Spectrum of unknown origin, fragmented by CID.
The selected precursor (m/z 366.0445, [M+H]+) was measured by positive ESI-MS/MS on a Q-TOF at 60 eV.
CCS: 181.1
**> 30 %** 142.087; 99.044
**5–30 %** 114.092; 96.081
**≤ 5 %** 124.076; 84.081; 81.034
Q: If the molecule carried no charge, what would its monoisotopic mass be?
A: 365.0375
Q: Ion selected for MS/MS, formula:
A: C15H17BrN3O3+
Q: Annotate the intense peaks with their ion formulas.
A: 142.087 C7H12NO2+, 114.092 C6H12NO+, 99.044 C5H7O2+, 96.081 C6H10N+, 84.081 C5H10N+
Q: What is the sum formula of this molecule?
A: C15H16BrN3O3
Q: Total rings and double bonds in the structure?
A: 9
Q: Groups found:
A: carboxylic acid, tertiary amine, benzene ring, piperidine, aryl bromide
Q: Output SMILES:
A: O=C(O)C1CCCN(Cc2nc(-c3cccc(Br)c3)no2)C1
